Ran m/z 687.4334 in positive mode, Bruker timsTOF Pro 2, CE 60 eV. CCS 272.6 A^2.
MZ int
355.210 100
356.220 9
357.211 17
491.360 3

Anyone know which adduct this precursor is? [2M+Na]+
Formula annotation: C18H28N4O2
Precursor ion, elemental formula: C36H56N8NaO4+
